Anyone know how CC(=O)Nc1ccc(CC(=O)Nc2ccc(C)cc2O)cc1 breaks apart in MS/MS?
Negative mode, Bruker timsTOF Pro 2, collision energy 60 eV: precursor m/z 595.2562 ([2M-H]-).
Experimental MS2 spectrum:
strong (>30%): 174.0565 [C10H8NO2-] 122.0615 [C7H8NO-]
medium (5-30%): 148.0415 [C8H6NO2-] 146.0611 [C9H8NO-]
